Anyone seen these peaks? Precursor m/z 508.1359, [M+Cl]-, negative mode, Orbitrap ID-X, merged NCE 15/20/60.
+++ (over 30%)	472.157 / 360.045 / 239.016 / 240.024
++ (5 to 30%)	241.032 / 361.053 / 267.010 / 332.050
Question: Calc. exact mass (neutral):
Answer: 473.1661
Question: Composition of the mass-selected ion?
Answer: C28H27ClNO4S-
Question: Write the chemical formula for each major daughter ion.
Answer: 472.157 C28H26NO4S-, 361.053 C21H13O4S-
Question: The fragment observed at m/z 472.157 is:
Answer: C28H26NO4S-
Question: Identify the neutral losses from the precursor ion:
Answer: ClH (hydrogen chloride) to 472.157
Question: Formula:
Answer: C28H27NO4S
Question: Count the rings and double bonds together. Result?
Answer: 16
Question: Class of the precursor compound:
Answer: Carbonyl compounds
Question: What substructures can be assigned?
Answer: ketone, phenol, tertiary amine, benzene ring, piperidine, thiophene
Question: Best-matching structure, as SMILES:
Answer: O=C(c1ccc(OCCN2CCCCC2)cc1)c1c(-c2ccc(O)cc2)sc2cc(O)ccc12
Question: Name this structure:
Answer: raloxifene
